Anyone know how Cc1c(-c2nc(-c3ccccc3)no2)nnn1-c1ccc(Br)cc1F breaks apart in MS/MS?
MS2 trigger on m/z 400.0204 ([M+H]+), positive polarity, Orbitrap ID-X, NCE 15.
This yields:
above 30% of base peak | 253.961; 299.978; 213.966; 145.040; 400.020; 302.993
5-30% | 372.013; 293.096; 175.043; 240.977; 233.955; 268.972; 225.966; 145.076
below 5% | 250.090; 176.050
